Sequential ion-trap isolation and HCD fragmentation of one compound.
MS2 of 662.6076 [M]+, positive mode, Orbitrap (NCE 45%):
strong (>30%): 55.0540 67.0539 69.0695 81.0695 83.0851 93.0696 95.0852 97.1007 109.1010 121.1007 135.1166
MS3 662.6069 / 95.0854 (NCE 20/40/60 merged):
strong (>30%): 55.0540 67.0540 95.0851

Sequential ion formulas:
C42H80NO4+, minus C35H69NO4 gives C7H11+
formula: C42H80NO4+
smiles: CCCCCCCCC=CCCCCCCCC(=O)OCC(C[N+](C)(C)C)OC(=O)CCCCCCCC=CCCCCCCCC
